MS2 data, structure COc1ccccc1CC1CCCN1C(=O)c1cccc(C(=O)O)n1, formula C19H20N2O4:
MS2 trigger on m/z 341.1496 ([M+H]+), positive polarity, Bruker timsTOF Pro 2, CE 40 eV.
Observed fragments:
strong (above 30% of base peak): 91.055	121.065	122.024	150.019 | medium (5-30%): 93.071	94.029	175.112	179.046
CCS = 174.5
